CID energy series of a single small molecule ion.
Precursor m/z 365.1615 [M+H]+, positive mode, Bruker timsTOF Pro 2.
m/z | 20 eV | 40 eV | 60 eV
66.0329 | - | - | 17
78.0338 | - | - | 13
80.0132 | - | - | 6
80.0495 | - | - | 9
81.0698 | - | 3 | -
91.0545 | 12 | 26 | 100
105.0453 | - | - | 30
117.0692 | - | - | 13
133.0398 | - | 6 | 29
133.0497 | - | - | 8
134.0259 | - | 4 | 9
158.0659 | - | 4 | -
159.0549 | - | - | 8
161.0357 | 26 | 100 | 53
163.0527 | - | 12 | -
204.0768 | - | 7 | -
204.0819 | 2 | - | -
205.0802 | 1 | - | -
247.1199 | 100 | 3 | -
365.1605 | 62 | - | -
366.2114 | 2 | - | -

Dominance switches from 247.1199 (C12H15N4O2+) to 91.0545 (C7H7+) across the collision energy range.
Question: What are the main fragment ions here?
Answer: 247.1199 C12H15N4O2+; 161.0357 C8H5N2O2+; 133.0398 C7H5N2O+; 105.0453 C6H5N2+; 91.0545 C7H7+; 78.0338 C5H4N+; 66.0329 C4H4N+
Question: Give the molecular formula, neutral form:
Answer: C20H20N4O3
Question: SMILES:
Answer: Cc1noc2ncc(C(=O)N3CCN(C(=O)Cc4ccccc4)CC3)cc12
